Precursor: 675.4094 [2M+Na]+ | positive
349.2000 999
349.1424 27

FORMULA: C19H26N4O
INSTRUMENT: Bruker timsTOF Pro 2
COLLISION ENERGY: 20 eV
CCS: 260.3
